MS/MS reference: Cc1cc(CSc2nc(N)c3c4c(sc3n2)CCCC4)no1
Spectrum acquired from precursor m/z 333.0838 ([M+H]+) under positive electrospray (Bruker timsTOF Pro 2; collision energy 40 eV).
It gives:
ProductMz: 96.045, 150.025, 163.033, 177.048, 178.056, 179.064, 191.064, 193.061, 204.059, 205.068, 221.021, 222.016, 236.032, 237.039, 238.045, 239.042, 250.047, 257.086, 258.093, 333.084
int: 10, 4, 13, 5, 9, 6, 100, 7, 10, 3, 4, 3, 8, 19, 15, 5, 16, 3, 4, 4
ion: C5H6NO+, -, -, -, -, -, C10H11N2S+, -, C10H10N3S+, -, C10H9N2S2+, C9H8N3S2+, C10H10N3S2+, -, -, -, C11H12N3S2+, -, -, C15H17N4OS2+
CCS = 174.4
